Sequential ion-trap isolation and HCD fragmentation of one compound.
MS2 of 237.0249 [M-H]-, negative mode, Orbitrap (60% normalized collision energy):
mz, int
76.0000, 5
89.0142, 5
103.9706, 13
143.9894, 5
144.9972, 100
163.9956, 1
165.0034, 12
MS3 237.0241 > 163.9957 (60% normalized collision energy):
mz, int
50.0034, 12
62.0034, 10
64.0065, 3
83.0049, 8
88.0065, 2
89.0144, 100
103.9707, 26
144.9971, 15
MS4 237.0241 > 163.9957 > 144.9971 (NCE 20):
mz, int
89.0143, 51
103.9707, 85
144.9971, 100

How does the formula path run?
C8H8ClF2N2O2- -(C3H5O2)-> C5H3ClF2N2- -(F)-> C5H3ClFN2-
Question: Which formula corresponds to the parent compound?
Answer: C8H9ClF2N2O2
Question: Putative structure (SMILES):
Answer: Cc1c(Cl)c(C(F)F)nn1C(C)C(=O)O
